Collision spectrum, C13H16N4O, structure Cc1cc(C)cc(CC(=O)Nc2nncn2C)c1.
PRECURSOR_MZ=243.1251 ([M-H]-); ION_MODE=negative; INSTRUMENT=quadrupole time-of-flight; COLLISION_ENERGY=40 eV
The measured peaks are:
strong (>30%): 145.065 [C10H9O-] 97.052 [C3H5N4-] 187.088
medium (5-30%): 119.086 [C9H11-]
weak (<5%): 130.043
CCS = 164.3
